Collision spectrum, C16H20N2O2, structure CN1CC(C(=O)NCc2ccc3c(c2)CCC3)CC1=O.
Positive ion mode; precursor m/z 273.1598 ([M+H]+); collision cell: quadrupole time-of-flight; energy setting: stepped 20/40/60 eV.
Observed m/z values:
peak 131.0861 / 1.00 C10H11+ | peak 91.0543 / 0.25 C7H7+ | peak 116.0623 / 0.13 C9H8+ | peak 115.0544 / 0.09 C9H7+ | peak 129.0699 / 0.07 C10H9+
CCS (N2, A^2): 174.2
